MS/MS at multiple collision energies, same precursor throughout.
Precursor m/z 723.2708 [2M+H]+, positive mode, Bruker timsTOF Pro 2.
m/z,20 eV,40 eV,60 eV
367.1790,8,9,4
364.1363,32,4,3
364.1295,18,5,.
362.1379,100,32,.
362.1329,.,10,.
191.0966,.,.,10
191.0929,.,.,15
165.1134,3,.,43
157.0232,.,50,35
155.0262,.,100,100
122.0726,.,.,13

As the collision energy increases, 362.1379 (C17H21ClN5O2+) gives way to 155.0262 (C8H8ClO+) as the dominant ion.
{"fragments": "362.1379 C17H21ClN5O2+; 191.0929 C9H11N4O+; 165.1134 C8H13N4+; 155.0262 C8H8ClO+", "formula": "C17H20ClN5O2", "smiles": "COc1cc(Cl)ccc1CNC(=O)N1CCN(c2ncccn2)CC1"}
